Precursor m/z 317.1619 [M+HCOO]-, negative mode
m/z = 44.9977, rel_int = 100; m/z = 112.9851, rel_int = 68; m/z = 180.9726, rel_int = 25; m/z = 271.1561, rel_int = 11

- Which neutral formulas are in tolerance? C15H20N4O (-0.1 ppm), C7H22ClFN8 (-1.1 ppm), C10H20F4N4 (+4.7 ppm); 6 CHNOPSFCl formulas within 5 ppm
- Suggest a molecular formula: C15H20N4O
- Precursor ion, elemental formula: C16H21N4O3-
- Annotate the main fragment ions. 271.1561 C15H19N4O-
- Molecular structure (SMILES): Cn1cc(NC(=O)NC(C)(C)C)c(-c2ccccc2)n1
- MS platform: Orbitrap ID-X
- Which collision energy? stepped or merged NCE 15/20/60
